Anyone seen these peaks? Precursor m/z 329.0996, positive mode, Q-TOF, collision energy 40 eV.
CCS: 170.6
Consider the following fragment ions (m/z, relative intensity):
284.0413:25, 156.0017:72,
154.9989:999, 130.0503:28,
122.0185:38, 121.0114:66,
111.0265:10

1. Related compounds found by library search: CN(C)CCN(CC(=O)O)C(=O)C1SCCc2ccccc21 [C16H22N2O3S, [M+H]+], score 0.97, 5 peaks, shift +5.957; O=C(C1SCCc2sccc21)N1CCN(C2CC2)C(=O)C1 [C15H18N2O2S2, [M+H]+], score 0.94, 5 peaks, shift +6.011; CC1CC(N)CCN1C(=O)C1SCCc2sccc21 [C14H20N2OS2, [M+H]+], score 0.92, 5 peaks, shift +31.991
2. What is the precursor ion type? [M+H]+
3. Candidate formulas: C14H20N2O3S2 (+2.4 ppm), C15H13FN6S (+5.1 ppm), C16H21ClO3S (+7.1 ppm), C14H23ClF2S2 (+7.8 ppm), C12H19F3N2OS2 (+9.9 ppm); 74 CHNOPSFCl formulas within 10 ppm
4. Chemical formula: C14H20N2O3S2
5. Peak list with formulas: 154.9989 C7H7S2+; 122.0185 C7H6S+; 121.0114 C7H5S+
6. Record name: 2-{N-[2-(dimethylamino)ethyl]-1-{4H,6H,7H-thieno[3,2-c]thiopyran-4-yl}formamido}acetic acid
7. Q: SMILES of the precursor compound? CN(C)CCN(CC(=O)O)C(=O)C1SCCc2sccc21
